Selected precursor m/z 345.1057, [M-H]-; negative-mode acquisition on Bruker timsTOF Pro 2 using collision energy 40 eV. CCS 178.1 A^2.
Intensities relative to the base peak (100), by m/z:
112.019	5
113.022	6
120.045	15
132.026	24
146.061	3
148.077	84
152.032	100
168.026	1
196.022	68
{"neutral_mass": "346.1129", "precursor_ion": "C18H15F2N2O3-", "formula": "C18H16F2N2O3", "smiles": "O=C(NCC(=O)N1CCCc2cccc(O)c21)c1cc(F)cc(F)c1", "name": "3,5-difluoro-N-[2-(8-hydroxy-1,2,3,4-tetrahydroquinolin-1-yl)-2-oxoethyl]benzamide"}
